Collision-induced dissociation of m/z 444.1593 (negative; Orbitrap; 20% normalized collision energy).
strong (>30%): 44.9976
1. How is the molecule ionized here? [M+HCOO]-
2. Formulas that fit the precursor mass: C20H27ClFNO4 (-0.4 ppm), C21H25N3O3S (-1.4 ppm), C13H27ClFN7O2S (-2.1 ppm), C16H28F2NO6P (-2.8 ppm), C13H24ClF2N7O3 (+3.4 ppm); 55 CHNOPSFCl formulas within 5 ppm
3. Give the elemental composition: C21H25N3O3S
4. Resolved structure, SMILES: N(CCn1nc(C)c(-c2ccsc2)c1C)C(=O)Cc1ccc(OC)c(OC)c1
